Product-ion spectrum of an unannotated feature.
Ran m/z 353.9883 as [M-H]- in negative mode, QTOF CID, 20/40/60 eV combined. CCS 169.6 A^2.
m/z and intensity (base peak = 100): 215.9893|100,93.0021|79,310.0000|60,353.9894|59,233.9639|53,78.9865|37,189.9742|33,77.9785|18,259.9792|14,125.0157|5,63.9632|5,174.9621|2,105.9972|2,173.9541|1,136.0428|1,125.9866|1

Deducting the [M-H]- adduct from the precursor gives 353.9883 + 1.0073 = 354.9956 Da.
121 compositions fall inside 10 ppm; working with C11H14ClNO6S2 (+1.3 ppm; RDBE 5).
Diagnostic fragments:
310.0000 C10H13ClNO4S2-, loss of carbon dioxide (CO2)
233.9639 C7H5ClNO4S-, loss of C4H8O2S
215.9893 C8H7ClNO2S-, loss of C3H6O4S
93.0021 C2H5O2S-, loss of C9H8ClNO4S
78.9865 CH3O2S-, loss of C10H10ClNO4S
Structural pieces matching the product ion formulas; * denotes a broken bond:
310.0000 *c1cc(Cl)cc(S(=O)(=O)NC(C)CS(C)(=O)=O)c1
233.9639 *NS(=O)(=O)c1cc(Cl)cc(C(=O)O)c1
215.9893 *c1cc(Cl)cc(S(=O)(=O)NC(*)C)c1
93.0021 *CS(C)(=O)=O
The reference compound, CC(CS(C)(=O)=O)NS(=O)(=O)c1cc(Cl)cc(C(=O)O)c1, has the formula C11H14ClNO6S2.
